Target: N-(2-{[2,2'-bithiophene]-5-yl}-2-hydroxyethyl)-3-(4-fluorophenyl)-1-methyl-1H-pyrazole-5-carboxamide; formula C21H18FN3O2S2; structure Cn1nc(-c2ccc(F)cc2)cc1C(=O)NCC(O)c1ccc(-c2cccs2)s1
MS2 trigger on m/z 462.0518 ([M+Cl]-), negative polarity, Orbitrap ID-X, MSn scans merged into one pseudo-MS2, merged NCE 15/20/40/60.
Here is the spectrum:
high (> 30 %): m/z 84.0090,260.0839
mid (5–30 %): m/z 54.0348,56.9803,164.9836,426.0755
low (≤ 5 %): m/z 41.9984,175.0676
